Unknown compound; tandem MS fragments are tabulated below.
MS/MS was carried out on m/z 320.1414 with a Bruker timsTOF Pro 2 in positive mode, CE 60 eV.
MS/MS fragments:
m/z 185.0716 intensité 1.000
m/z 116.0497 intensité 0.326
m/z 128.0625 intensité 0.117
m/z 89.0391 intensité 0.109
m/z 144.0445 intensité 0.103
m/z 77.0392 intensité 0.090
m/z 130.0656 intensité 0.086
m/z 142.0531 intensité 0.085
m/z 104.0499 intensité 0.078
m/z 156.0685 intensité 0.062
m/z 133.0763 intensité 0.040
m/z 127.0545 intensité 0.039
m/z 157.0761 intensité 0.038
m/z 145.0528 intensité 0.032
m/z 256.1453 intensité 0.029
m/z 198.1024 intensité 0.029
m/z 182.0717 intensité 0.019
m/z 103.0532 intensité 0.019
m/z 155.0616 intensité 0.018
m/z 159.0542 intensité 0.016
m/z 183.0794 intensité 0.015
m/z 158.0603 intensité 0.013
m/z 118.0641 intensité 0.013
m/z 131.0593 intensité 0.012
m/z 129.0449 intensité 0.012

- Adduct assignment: [M+H]+
- Determine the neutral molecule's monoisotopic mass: 319.1354
- What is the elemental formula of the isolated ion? C16H22N3O2S+
- Main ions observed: 185.0716 C11H9N2O+, 157.0761 C10H9N2+, 156.0685 C10H8N2+, 142.0531 C9H6N2+, 77.0392 C6H5+
- Fragment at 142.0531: C9H6N2+
- m/z 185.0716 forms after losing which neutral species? C5H13NOS
- Diagnostic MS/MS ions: 77.0392 = phenyl
- Molecular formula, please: C16H21N3O2S
- What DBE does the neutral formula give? 8
- Which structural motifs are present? amide, benzene ring, pyrazole
- Predicted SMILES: Cc1nn(-c2ccccc2)cc1C(=O)N(C)C(C)CS(C)=O
